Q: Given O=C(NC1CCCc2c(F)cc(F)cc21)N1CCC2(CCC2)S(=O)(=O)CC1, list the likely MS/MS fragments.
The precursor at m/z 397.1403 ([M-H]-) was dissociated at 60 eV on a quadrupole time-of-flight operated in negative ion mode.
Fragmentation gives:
strong (>30%): 63.9630 [O2S-] 90.9861 [C2H3O2S-]
medium (5-30%): 64.9718 [HO2S-] 188.0757
weak (<5%): 127.0340
Ion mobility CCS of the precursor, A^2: 188.5
